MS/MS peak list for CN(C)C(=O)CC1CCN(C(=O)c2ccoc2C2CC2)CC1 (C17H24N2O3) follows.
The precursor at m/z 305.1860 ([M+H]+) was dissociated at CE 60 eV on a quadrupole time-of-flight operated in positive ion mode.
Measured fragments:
mz,Relative,Annotation
77.0397,1.00,C6H5+
79.0555,0.43,C6H7+
107.0498,0.42,C7H7O+
135.0449,0.03,C8H7O2+
CCS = 172.6
